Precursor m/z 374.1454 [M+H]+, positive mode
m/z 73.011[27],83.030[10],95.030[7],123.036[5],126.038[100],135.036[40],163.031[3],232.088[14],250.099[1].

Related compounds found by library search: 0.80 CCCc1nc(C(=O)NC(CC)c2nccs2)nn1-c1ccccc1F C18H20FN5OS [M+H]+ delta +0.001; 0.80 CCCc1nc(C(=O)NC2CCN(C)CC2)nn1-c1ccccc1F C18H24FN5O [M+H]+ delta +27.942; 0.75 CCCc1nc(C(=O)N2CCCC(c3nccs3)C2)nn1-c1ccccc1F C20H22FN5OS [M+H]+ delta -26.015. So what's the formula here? C18H20FN5OS. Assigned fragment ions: 232.088 C12H11FN3O+, 126.038 C6H8NS+, 95.030 C6H4F+. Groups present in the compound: amide, benzene ring, thiazole, aryl fluoride. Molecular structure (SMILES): CCCc1nc(C(=O)NCCc2ncc(C)s2)nn1-c1ccccc1F. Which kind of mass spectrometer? Bruker timsTOF Pro 2. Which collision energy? 60 eV. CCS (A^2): 196.1.
